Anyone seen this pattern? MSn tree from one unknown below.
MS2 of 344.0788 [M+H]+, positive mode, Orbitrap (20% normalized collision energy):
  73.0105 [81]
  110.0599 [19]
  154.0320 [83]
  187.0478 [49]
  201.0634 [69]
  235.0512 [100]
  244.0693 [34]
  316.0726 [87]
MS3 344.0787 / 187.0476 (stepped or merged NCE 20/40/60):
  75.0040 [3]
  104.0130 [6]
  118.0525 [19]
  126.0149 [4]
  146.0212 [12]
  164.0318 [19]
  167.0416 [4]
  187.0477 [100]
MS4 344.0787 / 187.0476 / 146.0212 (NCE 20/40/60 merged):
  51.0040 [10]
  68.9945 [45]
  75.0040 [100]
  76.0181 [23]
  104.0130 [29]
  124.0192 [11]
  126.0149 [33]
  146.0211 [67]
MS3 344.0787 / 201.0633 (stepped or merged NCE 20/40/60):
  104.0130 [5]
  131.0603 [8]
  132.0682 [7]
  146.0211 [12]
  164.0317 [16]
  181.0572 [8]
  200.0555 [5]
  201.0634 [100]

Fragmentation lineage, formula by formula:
C13H13F3N5OS+, minus C5H7N3OS gives C8H6F3N2+, minus C2H3N gives C6H3F3N+
C13H13F3N5OS+, minus C4H5N3OS gives C9H8F3N2+
Elemental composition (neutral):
C13H12F3N5OS
Proposed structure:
Cc1nnsc1C(=O)NC1CN(c2cc(C(F)(F)F)ccn2)C1
